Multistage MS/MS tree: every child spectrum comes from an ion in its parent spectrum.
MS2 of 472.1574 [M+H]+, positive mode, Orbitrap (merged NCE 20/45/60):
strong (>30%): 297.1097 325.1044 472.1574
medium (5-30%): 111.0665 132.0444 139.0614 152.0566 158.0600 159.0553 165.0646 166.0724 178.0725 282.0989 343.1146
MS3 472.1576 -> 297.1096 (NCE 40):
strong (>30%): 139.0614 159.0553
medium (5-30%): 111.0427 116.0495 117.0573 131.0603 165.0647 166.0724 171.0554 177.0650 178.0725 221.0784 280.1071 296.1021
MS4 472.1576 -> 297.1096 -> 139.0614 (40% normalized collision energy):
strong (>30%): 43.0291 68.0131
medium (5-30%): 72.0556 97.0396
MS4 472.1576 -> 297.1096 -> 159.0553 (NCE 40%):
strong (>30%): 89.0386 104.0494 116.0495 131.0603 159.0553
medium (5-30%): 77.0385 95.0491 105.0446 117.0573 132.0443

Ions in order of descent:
C20H22N7O7+ -(C6H9NO5)-> C14H13N6O2+ -(C9H6N2O)-> C5H7N4O+
C20H22N7O7+ -(C6H9NO5)-> C14H13N6O2+ -(C5H6N4O)-> C9H7N2O+
Formula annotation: C20H21N7O7
Give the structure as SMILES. Nc1nc(=O)c2c([nH]1)NCC1CN(c3ccc(C(=O)NC(CCC(=O)O)C(=O)O)cc3)C(=O)N21
